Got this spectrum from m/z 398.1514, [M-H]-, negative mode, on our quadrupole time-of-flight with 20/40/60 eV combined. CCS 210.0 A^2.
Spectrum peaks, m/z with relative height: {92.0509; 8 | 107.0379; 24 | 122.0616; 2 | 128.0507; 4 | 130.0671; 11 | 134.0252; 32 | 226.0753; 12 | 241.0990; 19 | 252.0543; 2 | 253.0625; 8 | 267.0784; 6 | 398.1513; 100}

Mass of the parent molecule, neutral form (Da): 399.1583. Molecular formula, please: C24H21N3O3. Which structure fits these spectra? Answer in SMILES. COc1ccccc1NC(=O)c1ccc(NC(=O)Cc2c[nH]c3ccccc23)cc1.
